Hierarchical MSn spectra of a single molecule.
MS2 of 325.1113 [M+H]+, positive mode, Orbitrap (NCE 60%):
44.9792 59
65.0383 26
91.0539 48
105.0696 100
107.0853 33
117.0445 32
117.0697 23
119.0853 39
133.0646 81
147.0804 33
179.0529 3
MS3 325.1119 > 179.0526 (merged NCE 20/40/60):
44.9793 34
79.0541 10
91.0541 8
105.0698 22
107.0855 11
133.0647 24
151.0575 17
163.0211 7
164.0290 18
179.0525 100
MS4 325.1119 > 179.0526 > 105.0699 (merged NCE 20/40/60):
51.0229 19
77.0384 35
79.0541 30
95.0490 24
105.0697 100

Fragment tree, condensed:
C17H17N4OS+ -(C7H6N4)-> C10H11OS+ -(C2H2OS)-> C8H9+
formula	C17H16N4OS
smiles	Cc1ccc(C)c(C(=O)CSc2nnnn2-c2ccccc2)c1
